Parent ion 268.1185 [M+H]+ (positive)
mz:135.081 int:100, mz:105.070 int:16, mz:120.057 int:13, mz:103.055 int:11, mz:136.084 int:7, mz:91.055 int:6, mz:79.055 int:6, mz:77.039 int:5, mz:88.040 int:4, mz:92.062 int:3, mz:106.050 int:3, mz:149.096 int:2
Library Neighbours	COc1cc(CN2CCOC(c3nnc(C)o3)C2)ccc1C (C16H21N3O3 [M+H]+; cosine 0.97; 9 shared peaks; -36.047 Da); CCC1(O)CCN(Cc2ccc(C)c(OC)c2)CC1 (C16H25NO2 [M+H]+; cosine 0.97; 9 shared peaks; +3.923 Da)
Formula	C13H17NO5
Fragments	135.081 C9H11O+, 120.057 C8H8O+, 105.070 C8H9+, 103.055 C8H7+, 91.055 C7H7+
Groups	carboxylic acid, amide, alcohol, methoxy, benzene ring
Name	(2S)-3-hydroxy-2-[2-(3-methoxy-4-methylphenyl)acetamido]propanoic acid
Smiles	COc1cc(CC(=O)NC(CO)C(=O)O)ccc1C
Instrument	Bruker timsTOF Pro 2
Collision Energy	40 eV
